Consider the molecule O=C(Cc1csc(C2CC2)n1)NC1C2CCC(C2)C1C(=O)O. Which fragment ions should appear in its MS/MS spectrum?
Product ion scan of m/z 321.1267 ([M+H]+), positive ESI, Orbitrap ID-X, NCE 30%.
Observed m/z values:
Strong, above 30% of base peak: 121.0647,165.0480,303.1162
Medium, 5-30%: 138.0372,139.0753,166.0322,184.0427,321.1268
